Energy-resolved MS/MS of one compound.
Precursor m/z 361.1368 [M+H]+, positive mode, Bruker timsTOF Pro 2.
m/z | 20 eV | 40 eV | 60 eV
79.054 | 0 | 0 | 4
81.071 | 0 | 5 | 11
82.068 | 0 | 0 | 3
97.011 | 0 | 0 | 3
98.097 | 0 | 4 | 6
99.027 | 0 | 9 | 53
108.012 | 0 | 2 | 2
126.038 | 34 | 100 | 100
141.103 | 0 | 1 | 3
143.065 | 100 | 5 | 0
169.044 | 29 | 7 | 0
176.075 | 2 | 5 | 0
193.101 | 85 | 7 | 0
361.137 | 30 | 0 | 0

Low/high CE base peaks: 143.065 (C6H11N2S+) / 126.038 (C6H8NS+).
Propose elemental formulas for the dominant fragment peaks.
193.101 C7H17N2O2S+; 169.044 C7H9N2OS+; 143.065 C6H11N2S+; 126.038 C6H8NS+; 81.071 C6H9+
Formula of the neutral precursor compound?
C14H24N4O3S2
Output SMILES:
n1cc(CC)sc1CNC(=O)NC1CCCCC1NS(C)(=O)=O
